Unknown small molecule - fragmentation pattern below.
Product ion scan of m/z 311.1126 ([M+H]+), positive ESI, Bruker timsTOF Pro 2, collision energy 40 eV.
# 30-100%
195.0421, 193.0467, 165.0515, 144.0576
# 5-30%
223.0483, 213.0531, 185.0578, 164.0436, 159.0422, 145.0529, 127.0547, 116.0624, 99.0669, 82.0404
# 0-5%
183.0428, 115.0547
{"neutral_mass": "310.1041", "precursor_ion": "C14H14F3N4O+", "fragments": "195.0421 C11H6F3+, 193.0467 C11H7F2O+, 165.0515 C10H7F2+", "formula": "C14H13F3N4O", "rdbe": "9", "groups": "amide; benzene ring; trifluoromethyl", "smiles": "C1C(C(=O)NCc2nnc[nH]2)C1c1cccc(C(F)(F)F)c1"}
